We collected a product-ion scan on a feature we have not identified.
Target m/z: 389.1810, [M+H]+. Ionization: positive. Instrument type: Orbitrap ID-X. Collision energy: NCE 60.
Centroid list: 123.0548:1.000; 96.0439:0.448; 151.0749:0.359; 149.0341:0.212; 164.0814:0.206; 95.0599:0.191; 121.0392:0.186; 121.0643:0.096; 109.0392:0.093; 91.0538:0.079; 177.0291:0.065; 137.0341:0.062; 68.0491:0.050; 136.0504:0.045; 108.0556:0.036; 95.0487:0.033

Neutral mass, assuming [M+H]+: 389.1810 - 1.0073 = 388.1737 Da.
Within 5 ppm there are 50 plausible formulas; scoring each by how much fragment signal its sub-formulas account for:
C13H25N8O4P +0.2 ppm, 100%
C12H21FN10O4 +1.5 ppm, 100%
C19H24N4O5 -2.4 ppm, 100%
C17H23F3N4O3 +3.9 ppm, 100%
Tied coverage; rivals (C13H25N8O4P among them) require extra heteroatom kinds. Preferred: C19H24N4O5, -2.4 ppm, RDBE 10.
Peak-by-peak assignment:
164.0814 C8H10N3O+, loss of C11H15NO4
151.0749 C9H11O2+, loss of C10H14N4O3
149.0341 C7H5N2O2+, loss of C12H20N2O3
123.0548 C6H7N2O+, loss of C13H18N2O4
96.0439 C5H6NO+, loss of C14H19N3O4
Portions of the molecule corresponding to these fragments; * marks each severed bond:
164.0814 *c1ccc(NC(=O)NCC)cn1
151.0749 *Cc1cc(OC)cc(OC)c1
123.0548 *COc1ccc(N*)cn1
96.0439 *Oc1ccc(*)cn1
The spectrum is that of N-[(3,5-DIMETHOXYPHENYL)METHYL]-2-({5-[(ETHYLCARBAMOYL)AMINO]PYRIDIN-2-YL}OXY)ACETAMIDE, C19H24N4O5, SMILES CCNC(=O)Nc1ccc(OCC(=O)NCc2cc(OC)cc(OC)c2)nc1.
